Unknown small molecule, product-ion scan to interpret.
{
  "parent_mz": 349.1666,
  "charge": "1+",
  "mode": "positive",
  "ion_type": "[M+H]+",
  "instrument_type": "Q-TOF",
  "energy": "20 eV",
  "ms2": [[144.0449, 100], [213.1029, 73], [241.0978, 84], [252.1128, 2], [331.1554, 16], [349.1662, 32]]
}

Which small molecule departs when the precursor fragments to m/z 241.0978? C6H8N2. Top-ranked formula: C20H20N4O2. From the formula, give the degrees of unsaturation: 13. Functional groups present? amide; benzene ring; pyridine; indole; pyrrolidine. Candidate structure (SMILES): Cc1cccc(NC(=O)C2CCCN2C(=O)c2cccc3[nH]ccc23)n1.
